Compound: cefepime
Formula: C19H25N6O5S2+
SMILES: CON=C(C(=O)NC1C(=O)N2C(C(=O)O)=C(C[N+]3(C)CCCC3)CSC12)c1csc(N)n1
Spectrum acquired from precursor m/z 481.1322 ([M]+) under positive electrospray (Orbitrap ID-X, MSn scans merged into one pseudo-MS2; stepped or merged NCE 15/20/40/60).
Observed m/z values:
s 30-100%: 86.0962 [C5H12N+] 125.0037 [C4H3N3S+] 167.0273 [C7H7N2OS+]
m 5-30%: 112.0212 [C5H6NS+] 126.0116 [C4H4N3S+] 140.0161 [C6H6NOS+] 324.0583 [C12H14N5O2S2+] 396.0432 [C14H14N5O5S2+]
